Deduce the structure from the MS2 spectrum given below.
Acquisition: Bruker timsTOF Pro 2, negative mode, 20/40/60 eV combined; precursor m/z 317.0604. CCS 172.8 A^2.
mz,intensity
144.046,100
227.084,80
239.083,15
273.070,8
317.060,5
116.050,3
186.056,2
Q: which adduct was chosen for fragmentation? [M-H]-
Chemical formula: C15H14N2O4S
Deduced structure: O=C(NC1(C(=O)O)CCSC1)c1cc2ccccc2c(=O)[nH]1
